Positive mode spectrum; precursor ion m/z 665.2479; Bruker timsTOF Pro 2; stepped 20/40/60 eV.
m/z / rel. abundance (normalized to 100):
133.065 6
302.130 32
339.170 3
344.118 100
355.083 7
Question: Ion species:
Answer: [2M+Na]+
Question: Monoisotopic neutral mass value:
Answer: 321.1289
Question: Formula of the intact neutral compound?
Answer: C16H17F2N3O2
Question: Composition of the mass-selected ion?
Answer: C32H34F4N6NaO4+
Question: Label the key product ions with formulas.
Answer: 344.118 C16H17F2N3NaO2+, 302.130 C16H17FN3O2+
Question: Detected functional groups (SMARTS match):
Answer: amide, benzene ring, piperidine
Question: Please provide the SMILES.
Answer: C1CCC(C(F)F)N(C(=O)c2ccc(-c3nnc(C)o3)cc2)C1
